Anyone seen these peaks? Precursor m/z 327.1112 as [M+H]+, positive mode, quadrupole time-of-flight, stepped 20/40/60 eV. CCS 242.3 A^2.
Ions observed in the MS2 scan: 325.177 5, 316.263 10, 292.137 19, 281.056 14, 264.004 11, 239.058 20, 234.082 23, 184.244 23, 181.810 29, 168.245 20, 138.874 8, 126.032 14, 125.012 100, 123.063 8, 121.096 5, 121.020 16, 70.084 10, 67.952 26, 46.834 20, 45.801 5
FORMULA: C15H19ClN2O4
SMILES: COc1cccc(Cl)c1CC(=O)N1CC(OC)CC1C(N)=O
